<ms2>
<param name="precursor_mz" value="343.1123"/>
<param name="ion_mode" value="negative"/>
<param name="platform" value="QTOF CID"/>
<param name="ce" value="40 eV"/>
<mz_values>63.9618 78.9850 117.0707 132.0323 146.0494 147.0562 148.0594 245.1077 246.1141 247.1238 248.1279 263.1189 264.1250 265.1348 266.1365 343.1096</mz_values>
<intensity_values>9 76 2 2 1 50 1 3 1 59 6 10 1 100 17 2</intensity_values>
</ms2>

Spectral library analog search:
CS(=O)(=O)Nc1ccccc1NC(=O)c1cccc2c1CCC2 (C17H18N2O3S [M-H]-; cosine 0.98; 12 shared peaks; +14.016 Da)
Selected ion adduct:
[M-H]-
Formula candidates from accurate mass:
C18H20N2O3S (+0.3 ppm), C14H24F3O2PS (+2.6 ppm), C15H18F2N2O5 (+3.5 ppm), C13H20F4N2O2S (+4.1 ppm); 78 CHNOPSFCl formulas within 10 ppm
Predicted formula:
C18H20N2O3S
Can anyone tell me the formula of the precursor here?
C18H19N2O3S-
Identify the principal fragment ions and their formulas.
265.1348 C17H17N2O-; 247.1238 C17H15N2-; 78.9850 CH3O2S-
IHD?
10
Candidate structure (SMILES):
Cc1ccc(NS(C)(=O)=O)c(NC(=O)c2cccc3c2CCC3)c1
